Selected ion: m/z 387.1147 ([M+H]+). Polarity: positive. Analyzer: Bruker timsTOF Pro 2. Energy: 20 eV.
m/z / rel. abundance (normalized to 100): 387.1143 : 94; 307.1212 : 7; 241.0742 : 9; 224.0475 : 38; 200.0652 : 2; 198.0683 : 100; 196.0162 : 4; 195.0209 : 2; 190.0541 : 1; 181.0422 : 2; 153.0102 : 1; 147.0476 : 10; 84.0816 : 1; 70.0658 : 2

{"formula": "C17H23ClN2O4S", "smiles": "CS(=O)(=O)CC1(CNC(=O)N2CCC(Oc3ccccc3Cl)C2)CC1"}
